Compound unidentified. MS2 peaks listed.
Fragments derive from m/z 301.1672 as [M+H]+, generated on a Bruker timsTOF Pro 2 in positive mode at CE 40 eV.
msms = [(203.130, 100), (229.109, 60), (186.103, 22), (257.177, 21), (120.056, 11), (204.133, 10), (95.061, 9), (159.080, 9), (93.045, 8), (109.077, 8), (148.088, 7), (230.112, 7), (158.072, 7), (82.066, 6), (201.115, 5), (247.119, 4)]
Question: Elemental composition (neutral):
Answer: C16H20N4O2
Question: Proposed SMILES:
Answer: O=C(OC1CCC1)N1CCC(c2nnc3ccccn23)CC1
